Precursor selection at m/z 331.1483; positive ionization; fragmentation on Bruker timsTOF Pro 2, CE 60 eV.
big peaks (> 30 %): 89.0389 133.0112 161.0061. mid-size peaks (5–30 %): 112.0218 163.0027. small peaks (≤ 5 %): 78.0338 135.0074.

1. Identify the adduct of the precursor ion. [M+H]+
2. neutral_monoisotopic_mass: 330.1402
3. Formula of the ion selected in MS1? C18H23N2O2S+
4. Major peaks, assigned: 161.0061 C9H5OS+; 133.0112 C8H5S+
5. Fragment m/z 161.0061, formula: C9H5OS+
6. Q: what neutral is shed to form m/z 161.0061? C9H18N2O
7. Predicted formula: C18H22N2O2S
8. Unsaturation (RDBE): 9
9. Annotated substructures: amide, alcohol, tertiary amine, benzene ring, piperazine, thiophene
10. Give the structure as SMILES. O=C(c1cc2ccccc2s1)N1CCN(C2CCCC2O)CC1
11. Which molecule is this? 2-[4-(1-benzothiophene-2-carbonyl)piperazin-1-yl]cyclopentan-1-ol
